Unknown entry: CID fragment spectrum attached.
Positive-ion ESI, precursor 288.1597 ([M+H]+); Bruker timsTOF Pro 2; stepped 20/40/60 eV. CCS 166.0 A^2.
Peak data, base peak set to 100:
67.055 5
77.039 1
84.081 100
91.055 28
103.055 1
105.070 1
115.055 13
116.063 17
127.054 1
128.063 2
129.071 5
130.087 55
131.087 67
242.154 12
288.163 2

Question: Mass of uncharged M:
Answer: 287.1521
Question: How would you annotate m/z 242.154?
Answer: C16H20NO+
Question: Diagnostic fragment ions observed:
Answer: 91.055 = benzyl/tropylium
Question: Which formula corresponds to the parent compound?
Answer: C17H21NO3
Question: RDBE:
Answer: 8
Question: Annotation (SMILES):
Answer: O=C(Cc1cccc(C2CC2)c1)NC1(C(=O)O)CCCC1
